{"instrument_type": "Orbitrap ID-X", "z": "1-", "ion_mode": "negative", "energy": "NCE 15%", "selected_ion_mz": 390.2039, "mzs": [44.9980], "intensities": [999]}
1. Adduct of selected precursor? [M+HCOO]-
2. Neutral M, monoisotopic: 345.2052
3. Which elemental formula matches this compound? C19H27N3O3
4. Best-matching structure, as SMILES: C1COCCC1C1CCN(C(=O)NCc2ccc(C(=O)NC)cc2)C1
